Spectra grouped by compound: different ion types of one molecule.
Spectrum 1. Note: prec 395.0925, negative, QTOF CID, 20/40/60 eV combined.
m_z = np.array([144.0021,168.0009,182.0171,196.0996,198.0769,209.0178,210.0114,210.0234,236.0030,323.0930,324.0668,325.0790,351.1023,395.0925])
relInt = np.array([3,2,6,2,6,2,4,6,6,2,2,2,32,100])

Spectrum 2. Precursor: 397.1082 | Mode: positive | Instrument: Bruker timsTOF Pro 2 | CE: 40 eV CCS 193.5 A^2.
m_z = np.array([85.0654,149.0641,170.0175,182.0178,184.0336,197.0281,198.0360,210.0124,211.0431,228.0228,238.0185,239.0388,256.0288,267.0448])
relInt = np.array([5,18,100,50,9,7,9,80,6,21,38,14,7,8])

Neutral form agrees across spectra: 396.0998 from 395.0925 as [M-H]-; 396.1009 from 397.1082 as [M+H]+.
formula	C17H18ClFN4O4
fragments	from the [M-H]- precursor, 351.1023 C16H17ClFN4O2-; 236.0030 C10H4ClFN3O-; 210.0234 C9H6ClFN3-
smiles	Cc1c(C(=O)N(CC(=O)O)C2CCOCC2)nnn1-c1ccc(F)c(Cl)c1
